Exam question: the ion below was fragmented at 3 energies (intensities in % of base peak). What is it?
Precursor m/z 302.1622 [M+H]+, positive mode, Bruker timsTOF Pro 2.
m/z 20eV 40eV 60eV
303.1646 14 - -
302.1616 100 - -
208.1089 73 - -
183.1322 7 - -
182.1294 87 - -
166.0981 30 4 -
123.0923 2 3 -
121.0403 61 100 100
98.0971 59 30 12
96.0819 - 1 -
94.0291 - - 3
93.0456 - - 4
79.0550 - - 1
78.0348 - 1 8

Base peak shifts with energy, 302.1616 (C15H20N5O2+) first, then 121.0403 (C6H5N2O+) at the top of the ramp.
{"formula": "C15H19N5O2", "smiles": "Cc1nc(C2CCCCCN2C(=O)Nc2cccnc2)no1", "name": "2-(5-methyl-1,2,4-oxadiazol-3-yl)-N-(pyridin-3-yl)azepane-1-carboxamide"}
